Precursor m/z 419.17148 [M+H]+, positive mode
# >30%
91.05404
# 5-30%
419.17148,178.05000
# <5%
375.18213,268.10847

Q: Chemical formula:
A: C23H22N4O4
Q: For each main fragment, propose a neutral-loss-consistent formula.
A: 268.10847 C15H14N3O2+, 178.05000 C9H8NO3+, 91.05404 C7H7+
Q: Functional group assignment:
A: amide; carbamate; benzene ring; pyrimidine
Q: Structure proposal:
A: O=C(NCc1ccc(C(=O)N2CCc3c(nc[nH]c3=O)C2)cc1)OCc1ccccc1
Q: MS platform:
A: Orbitrap ID-X
Q: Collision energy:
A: 20% (normalized)
